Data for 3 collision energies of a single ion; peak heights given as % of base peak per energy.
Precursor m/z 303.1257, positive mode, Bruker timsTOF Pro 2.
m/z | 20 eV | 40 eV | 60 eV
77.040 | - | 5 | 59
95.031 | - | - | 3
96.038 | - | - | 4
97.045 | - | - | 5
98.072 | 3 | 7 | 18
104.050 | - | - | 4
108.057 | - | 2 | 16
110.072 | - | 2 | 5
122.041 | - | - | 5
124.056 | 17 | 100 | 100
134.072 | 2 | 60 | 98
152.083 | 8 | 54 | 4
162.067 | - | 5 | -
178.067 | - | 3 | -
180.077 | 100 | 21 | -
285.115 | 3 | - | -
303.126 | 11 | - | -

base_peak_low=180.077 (C8H10N3O2+); base_peak_high=124.056 (C7H7FN+)
1. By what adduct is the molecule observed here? [M+H]+
2. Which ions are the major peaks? 180.077 C8H10N3O2+; 124.056 C7H7FN+; 98.072 C4H8N3+
3. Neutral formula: C15H15FN4O2
4. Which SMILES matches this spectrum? C(=O)(Nc1ccn(C)n1)C1CC(=O)N(c2ccccc2F)C1
